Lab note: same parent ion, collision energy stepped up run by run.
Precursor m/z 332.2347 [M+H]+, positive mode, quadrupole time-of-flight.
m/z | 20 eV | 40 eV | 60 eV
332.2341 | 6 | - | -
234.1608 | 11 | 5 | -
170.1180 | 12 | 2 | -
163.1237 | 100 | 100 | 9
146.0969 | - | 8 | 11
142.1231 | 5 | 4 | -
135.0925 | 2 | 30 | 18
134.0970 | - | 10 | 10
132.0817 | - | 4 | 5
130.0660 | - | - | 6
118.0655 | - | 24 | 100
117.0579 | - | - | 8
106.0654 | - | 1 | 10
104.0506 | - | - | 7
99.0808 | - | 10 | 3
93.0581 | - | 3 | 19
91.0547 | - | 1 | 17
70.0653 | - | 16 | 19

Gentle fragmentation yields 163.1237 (C10H15N2+) as the main ion, while stronger fragmentation makes 118.0655 (C8H8N+) the main ion.
formula	C19H29N3O2
smiles	c1ccc(NC2CCN(C(=O)C(C)NC(=O)CC(C)(C)C)C2)cc1
name	3,3-dimethyl-N-{1-oxo-1-[3-(phenylamino)pyrrolidin-1-yl]propan-2-yl}butanamide
